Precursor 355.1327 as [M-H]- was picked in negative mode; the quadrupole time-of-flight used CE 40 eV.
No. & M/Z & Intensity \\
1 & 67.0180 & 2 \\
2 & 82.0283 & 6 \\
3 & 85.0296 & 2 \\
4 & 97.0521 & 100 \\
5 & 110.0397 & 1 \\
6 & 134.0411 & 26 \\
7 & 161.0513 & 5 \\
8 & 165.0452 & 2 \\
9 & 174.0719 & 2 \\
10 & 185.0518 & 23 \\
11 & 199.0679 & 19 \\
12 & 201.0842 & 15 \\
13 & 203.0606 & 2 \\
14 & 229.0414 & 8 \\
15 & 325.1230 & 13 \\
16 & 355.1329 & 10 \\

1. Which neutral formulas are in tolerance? C17H17FN6O2 (+0.8 ppm), C13H25FN2O6S (-4.9 ppm), C19H20N2O5 (+7.7 ppm); 78 CHNOPSFCl formulas within 10 ppm
2. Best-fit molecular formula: C17H17FN6O2
3. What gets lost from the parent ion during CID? CH2O (formaldehyde) to 325.1230
4. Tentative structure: C1CC(C(=O)Nc2ncnn2C)C(c2ccnn2-c2ccc(F)cc2)O1
